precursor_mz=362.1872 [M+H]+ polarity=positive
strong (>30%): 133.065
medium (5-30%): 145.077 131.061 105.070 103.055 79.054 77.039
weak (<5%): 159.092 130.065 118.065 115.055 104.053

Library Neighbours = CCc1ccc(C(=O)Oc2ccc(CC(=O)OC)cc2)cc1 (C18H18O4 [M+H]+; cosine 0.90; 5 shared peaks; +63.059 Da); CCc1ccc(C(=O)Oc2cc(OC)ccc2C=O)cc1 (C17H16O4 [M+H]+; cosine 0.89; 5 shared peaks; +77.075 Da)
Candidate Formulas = C16H28ClF4NO (+1.0 ppm), C22H23N3O2 (+2.5 ppm), C14H24F5N3O2 (+2.9 ppm), C13H30Cl2FN5O (-3.4 ppm), C17H24ClN7 (+4.9 ppm); 57 CHNOPSFCl formulas within 10 ppm
Formula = C22H23N3O2
Diagnostic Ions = 77.039 = phenyl
Groups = amide; aniline nitrogen; nitrile; benzene ring
Smiles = N#Cc1ccccc1N1CCCN(C(=O)Cc2ccc3c(c2)CCO3)CC1
Name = 2-{4-[2-(2,3-dihydro-1-benzofuran-5-yl)acetyl]-1,4-diazepan-1-yl}benzonitrile
Instrument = Bruker timsTOF Pro 2
Collision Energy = 60 eV
Ccs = 187.3
